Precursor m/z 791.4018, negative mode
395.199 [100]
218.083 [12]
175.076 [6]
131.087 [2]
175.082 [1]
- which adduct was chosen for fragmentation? [2M-H]-
- Chemical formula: C23H28N2O4
- Compound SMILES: N1(C(=O)NC(CCC(=O)O)Cc2ccccc2)CCC(CO)(c2ccccc2)C1
- Instrument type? Bruker timsTOF Pro 2
- Collision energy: stepped 20/40/60 eV
- Collision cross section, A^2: 279.6
